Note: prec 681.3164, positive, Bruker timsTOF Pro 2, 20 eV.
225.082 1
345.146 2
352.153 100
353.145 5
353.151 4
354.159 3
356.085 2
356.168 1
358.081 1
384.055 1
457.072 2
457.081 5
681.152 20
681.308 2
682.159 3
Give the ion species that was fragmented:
[2M+Na]+
Identify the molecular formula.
C19H23NO4
Fragment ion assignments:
352.153 C19H23NNaO4+
